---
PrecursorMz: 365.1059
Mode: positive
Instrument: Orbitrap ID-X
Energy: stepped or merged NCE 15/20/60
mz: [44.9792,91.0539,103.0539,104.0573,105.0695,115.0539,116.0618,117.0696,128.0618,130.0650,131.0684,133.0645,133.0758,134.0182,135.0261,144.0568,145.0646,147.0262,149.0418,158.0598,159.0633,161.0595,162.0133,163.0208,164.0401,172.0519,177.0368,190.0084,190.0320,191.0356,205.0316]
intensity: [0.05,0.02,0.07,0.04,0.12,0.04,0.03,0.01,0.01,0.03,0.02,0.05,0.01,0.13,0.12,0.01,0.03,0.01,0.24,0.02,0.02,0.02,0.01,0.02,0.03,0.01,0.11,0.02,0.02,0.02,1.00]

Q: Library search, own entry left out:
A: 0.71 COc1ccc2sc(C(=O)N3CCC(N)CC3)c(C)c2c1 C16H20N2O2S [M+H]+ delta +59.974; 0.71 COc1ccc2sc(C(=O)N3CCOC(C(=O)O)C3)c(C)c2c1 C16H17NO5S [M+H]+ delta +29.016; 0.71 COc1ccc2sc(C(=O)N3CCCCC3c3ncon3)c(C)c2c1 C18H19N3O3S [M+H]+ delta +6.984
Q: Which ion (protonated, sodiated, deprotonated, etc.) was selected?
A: [M+H]+
Q: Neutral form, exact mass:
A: 364.0994
Q: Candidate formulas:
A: C12H26Cl2N2O4S (-1.1 ppm), C19H16N4O2S (-2.1 ppm), C12H18F5N2O3P (+3.0 ppm), C18H21Cl2F3 (+3.8 ppm), C15H18F2O8 (+4.5 ppm); 65 CHNOPSFCl formulas within 5 ppm
Q: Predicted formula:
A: C19H16N4O2S
Q: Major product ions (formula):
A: 205.0316 C11H9O2S+; 177.0368 C10H9OS+; 149.0418 C9H9S+
Q: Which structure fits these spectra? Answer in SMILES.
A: Cc1ccc(-n2nnnc2SCc2cc(=O)oc3cc(C)ccc23)cc1
